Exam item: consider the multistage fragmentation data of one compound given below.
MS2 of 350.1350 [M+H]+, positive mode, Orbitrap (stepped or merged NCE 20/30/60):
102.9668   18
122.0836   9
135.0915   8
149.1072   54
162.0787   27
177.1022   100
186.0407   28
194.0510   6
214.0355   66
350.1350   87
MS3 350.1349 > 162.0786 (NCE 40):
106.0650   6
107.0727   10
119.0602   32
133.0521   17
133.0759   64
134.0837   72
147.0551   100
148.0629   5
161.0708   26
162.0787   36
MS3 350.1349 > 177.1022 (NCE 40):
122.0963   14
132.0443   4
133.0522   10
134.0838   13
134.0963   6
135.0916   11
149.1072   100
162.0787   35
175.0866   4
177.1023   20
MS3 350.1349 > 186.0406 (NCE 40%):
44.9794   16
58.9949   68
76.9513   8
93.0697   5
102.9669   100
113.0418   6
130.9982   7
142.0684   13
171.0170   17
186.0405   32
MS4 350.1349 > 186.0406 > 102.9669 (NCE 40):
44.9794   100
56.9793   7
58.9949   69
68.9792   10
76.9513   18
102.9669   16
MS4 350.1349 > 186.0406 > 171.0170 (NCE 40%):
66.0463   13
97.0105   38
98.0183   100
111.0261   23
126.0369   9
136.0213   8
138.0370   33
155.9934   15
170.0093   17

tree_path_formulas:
C17H24N3OS2+ -(C8H14NS2)-> C9H10N2O+
C17H24N3OS2+ -(C7H11NS2)-> C10H13N2O+
C17H24N3OS2+ -(C9H12N2O)-> C8H12NS2+ -(CH3)-> C7H9NS2+
Proposed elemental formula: C17H23N3OS2
What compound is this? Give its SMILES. CN(C)c1ccc(NC(=O)CSc2nc(C(C)(C)C)cs2)cc1
Chemical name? 2-[(4-tert-butyl-1,3-thiazol-2-yl)sulfanyl]-N-[4-(dimethylamino)phenyl]acetamide
